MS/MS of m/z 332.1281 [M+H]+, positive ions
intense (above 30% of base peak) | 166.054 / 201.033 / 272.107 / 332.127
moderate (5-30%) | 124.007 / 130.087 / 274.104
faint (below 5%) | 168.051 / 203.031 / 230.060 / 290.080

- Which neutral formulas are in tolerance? C19H19F2NS (+0.6 ppm), C13H21N3O5S (+1.9 ppm), C11H26NO6PS (-3.1 ppm), C13H28Cl2NO2P (-8.0 ppm), C10H23Cl2N5O3 (+9.1 ppm); 60 CHNOPSFCl formulas within 10 ppm
- what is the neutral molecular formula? C13H21N3O5S
- What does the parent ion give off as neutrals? C3H6 (propene) to 290.080
- SMILES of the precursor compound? CCCN(CC(=O)OC)S(=O)(=O)c1cnn(C2CCOC2)c1
- Instrument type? Bruker timsTOF Pro 2
- CE: 20 eV
- Collision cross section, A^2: 175.5
